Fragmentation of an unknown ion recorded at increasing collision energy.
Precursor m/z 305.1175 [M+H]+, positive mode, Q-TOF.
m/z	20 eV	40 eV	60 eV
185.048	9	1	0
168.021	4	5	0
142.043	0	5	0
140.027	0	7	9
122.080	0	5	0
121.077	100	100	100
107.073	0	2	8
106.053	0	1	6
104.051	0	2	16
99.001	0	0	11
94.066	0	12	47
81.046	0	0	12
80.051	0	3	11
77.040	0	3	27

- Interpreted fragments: 121.077 C7H9N2+; 104.051 C7H6N+; 94.066 C6H8N+; 81.046 C4H5N2+; 80.051 C5H6N+; 77.040 C6H5+
- What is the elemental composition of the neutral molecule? C15H17ClN4O
- Best-matching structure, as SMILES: c1c(NC)ccc(Cl)c1C(=O)NC1CCCc2cn[nH]c21
